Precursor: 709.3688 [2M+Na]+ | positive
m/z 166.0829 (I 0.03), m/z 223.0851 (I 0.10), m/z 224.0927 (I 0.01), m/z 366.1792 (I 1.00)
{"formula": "C19H25N3O3", "groups": "ester, methoxy, urea, benzene ring, indole, piperidine", "smiles": "N1(C(=O)NCCc2c[nH]c3c(C)cccc23)CCC(C(=O)OC)CC1", "instrument": "Bruker timsTOF Pro 2", "collision_energy": "60 eV", "ccs": "252.0"}
